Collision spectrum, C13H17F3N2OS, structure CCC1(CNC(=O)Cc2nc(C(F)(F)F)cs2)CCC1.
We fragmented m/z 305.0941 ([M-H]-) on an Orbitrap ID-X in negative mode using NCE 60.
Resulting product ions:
165.994 (100, C5H3F3NS-), 145.988 (73, C5H2F2NS-), 70.996 (50), 105.975 (18, C5NS-), 125.981 (15, C5HFNS-), 118.977 (4, C4HF2S-), 124.967 (3)
